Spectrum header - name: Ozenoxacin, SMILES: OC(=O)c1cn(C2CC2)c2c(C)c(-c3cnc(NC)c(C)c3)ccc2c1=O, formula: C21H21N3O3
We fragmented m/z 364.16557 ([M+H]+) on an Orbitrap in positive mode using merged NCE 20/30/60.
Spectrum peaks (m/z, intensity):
strong (>30%): 278.12837 320.17524 364.16502
medium (5-30%): 263.10471 276.11273 290.12840
weak (<5%): 259.08589 264.11241
